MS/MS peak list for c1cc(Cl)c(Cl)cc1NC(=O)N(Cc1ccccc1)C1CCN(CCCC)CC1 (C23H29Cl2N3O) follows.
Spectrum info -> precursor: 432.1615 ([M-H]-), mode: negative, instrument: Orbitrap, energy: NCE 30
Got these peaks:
41.998 100 CNO- | 432.160 88 C23H28Cl2N3O- | 144.962 59 C6H3Cl2- | 159.973 56 C6H4Cl2N- | 185.952 35 C7H2Cl2NO-
